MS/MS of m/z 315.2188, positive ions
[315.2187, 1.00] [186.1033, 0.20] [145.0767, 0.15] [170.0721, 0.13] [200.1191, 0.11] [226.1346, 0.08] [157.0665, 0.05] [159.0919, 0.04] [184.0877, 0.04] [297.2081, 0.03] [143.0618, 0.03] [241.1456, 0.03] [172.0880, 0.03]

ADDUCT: [M+H]+
FORMULA: C18H26N4O
RDBE: 8
SMILES: Cc1cccc2ncnc(N3CCN(CC(C)(C)O)C(C)C3)c12
INSTRUMENT: Bruker timsTOF Pro 2
COLLISION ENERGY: 20/40/60 eV combined
CCS: 178.3
